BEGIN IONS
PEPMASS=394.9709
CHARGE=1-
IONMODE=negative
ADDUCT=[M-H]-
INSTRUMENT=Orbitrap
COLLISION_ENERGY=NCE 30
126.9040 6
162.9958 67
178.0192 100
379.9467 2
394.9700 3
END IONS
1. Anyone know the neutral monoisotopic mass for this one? 395.9793
2. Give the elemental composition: C15H13IN2OS
3. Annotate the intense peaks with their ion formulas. 178.0192 C8H6N2OS-, 162.9958 C7H3N2OS-, 126.9040 I-
4. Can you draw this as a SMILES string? COc1ccc2nc(SCc3cccc(I)c3)[nH]c2c1
5. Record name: 2-{[(3-IODOPHENYL)METHYL]SULFANYL}-5-METHOXY-1H-1,3-BENZODIAZOLE
